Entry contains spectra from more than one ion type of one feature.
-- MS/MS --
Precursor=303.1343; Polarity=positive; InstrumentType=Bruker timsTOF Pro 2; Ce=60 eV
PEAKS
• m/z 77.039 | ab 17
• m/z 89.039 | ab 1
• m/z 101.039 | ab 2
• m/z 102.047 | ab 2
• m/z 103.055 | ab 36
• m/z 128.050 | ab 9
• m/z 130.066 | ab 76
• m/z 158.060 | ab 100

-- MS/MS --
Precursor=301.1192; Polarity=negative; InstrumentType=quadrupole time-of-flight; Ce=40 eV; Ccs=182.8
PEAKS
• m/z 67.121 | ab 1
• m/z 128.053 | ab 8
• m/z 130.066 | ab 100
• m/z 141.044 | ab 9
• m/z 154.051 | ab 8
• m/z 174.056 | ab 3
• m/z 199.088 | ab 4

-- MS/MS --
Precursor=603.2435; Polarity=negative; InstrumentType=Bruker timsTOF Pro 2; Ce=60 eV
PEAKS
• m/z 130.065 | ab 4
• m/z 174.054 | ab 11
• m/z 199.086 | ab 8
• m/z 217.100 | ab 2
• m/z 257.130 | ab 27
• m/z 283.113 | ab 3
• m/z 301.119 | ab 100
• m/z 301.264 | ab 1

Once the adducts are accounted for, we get 302.1270 from 303.1343 as [M+H]+; 302.1265 from 301.1192 as [M-H]-; 302.1254 from 603.2435 as [2M-H]-.
Empirical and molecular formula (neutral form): C16H18N2O4
Fragment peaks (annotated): from the [2M-H]- precursor, 301.119 C16H17N2O4-, 257.130 C15H17N2O2-, 199.086 C12H11N2O-, 130.065 C9H8N-
Structure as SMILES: Cn1cc(C(=O)N2CCOCC2CC(=O)O)c2ccccc21
